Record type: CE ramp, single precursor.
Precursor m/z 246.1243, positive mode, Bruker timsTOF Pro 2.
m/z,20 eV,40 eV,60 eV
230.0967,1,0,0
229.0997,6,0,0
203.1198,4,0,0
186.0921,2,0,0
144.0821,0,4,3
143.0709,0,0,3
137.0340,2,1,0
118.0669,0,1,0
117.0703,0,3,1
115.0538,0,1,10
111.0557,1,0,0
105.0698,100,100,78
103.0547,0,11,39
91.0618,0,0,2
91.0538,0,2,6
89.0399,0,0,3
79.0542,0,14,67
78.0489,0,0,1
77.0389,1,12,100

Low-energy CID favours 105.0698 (C8H9+), whereas high-energy CID favours 77.0389 (C6H5+).
{"adduct": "[M+H]+", "fragments": "105.0698 C8H9+, 103.0547 C8H7+, 79.0542 C6H7+, 77.0389 C6H5+", "formula": "C13H15N3O2", "name": "3-(5-methyl-1,2-oxazol-3-yl)-1-[(4-methylphenyl)methyl]urea", "smiles": "Cc1ccc(CNC(=O)Nc2cc(C)on2)cc1"}
